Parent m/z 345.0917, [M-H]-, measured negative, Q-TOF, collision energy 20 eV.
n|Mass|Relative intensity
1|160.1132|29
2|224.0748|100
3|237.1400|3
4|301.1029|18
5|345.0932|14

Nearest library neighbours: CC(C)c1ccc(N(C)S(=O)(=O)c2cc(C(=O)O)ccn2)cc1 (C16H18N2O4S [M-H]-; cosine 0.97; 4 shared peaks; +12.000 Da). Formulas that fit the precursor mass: C11H17F3N2O7 (+0.6 ppm), C17H18N2O4S (+0.7 ppm), C12H21F3N2O2S2 (-2.0 ppm); 92 CHNOPSFCl formulas within 10 ppm. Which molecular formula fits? C17H18N2O4S. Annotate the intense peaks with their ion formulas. 301.1029 C16H17N2O2S-, 224.0748 C11H14NO2S-, 160.1132 C11H14N-. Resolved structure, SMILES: CC(C)C1CN(S(=O)(=O)c2cc(C(=O)O)ccn2)c2ccccc21.
